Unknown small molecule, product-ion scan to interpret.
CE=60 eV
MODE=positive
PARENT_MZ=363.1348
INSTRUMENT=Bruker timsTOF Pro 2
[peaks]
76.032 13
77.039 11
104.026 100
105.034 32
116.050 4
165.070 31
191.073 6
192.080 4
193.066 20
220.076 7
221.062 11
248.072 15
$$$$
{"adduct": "[M+H]+", "fragments": "248.072 C16H10NO2+, 220.076 C15H10NO+, 192.080 C14H10N+, 191.073 C14H9N+, 105.034 C7H5O+, 104.026 C7H4O+, 77.039 C6H5+, 76.032 C6H4+", "diagnostic_ions": "105.034 = benzoyl; 77.039 = phenyl", "formula": "C21H18N2O4", "rdbe": "14", "smiles": "C1CN(C(=O)c2ccccc2-c2ncc(-c3ccccc3)o2)CC1C(=O)O"}
